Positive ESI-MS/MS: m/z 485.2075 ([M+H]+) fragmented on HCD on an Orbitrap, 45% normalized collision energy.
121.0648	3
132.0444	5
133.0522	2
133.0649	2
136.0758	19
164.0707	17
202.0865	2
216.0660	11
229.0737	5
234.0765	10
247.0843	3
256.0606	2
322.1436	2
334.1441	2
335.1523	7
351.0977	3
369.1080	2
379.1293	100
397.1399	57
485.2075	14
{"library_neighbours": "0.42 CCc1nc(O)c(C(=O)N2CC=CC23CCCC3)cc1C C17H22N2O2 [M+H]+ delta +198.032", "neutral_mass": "484.1998", "candidate_formulas": "C28H34FO2PS (+0.2 ppm), C29H28N2O5 (+0.8 ppm), C23H39Cl2FO3S (+4.4 ppm); 144 CHNOPSFCl formulas within 5 ppm", "formula": "C29H28N2O5", "precursor_ion": "C29H29N2O5+", "smiles": "CCOc1ccc2c(c1)c(=O)c(C(=O)c1ccc(CC)cc1)cn2CC(=O)Nc1ccccc1OC"}
